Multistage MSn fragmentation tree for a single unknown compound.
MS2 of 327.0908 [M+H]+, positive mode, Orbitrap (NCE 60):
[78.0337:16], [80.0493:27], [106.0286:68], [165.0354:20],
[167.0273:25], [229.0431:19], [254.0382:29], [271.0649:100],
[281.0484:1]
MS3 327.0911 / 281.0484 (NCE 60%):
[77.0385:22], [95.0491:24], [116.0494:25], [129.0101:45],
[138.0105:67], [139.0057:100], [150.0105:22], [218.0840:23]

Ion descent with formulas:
C16H15N4O2S+, minus C2H6O gives C14H9N4OS+
Q: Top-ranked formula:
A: C16H14N4O2S
Q: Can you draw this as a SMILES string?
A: CCC(=O)Nc1nc2ccc(NC(=O)c3cccnc3)cc2s1
